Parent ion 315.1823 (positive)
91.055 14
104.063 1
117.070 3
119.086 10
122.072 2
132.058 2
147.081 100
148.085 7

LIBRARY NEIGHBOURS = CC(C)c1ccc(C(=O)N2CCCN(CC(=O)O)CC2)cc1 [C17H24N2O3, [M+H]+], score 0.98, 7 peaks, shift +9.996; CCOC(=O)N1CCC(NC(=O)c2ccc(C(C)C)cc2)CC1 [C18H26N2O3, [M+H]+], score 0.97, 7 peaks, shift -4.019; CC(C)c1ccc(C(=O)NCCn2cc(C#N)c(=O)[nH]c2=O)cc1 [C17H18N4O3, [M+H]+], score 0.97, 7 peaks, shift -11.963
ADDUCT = [M+H]+
NEUTRAL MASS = 314.1743
FORMULA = C17H22N4O2
FRAGMENTS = 147.081 C10H11O+, 119.086 C9H11+, 91.055 C7H7+
DIAGNOSTIC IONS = 91.055 = benzyl/tropylium
SMILES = CC(C)c1ccc(C(=O)NCc2nnc(C3CCOC3)[nH]2)cc1
NAME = N-{[5-(oxolan-3-yl)-4H-1,2,4-triazol-3-yl]methyl}-4-(propan-2-yl)benzamide
INSTRUMENT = Bruker timsTOF Pro 2
COLLISION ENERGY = 40 eV
CCS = 184.5
